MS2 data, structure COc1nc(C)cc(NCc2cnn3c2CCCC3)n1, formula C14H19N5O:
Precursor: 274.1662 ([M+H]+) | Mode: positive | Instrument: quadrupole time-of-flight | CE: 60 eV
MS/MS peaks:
107.0607  1.00
135.0920  0.64
80.0504  0.08
77.0391  0.03
123.0558  0.03
140.0821  0.02
Collision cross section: 169.4
